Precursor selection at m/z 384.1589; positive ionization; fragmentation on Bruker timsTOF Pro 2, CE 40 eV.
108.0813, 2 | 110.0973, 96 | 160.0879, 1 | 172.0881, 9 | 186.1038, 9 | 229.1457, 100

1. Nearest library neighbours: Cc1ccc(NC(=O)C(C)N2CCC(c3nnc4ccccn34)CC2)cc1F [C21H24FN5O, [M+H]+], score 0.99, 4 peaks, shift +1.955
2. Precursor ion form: [M+H]+
3. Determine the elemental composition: C20H22ClN5O
4. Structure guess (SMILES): c1(Cl)ccc(NC(=O)C(C)N2CCC(c3nnc4ccccn34)CC2)cc1
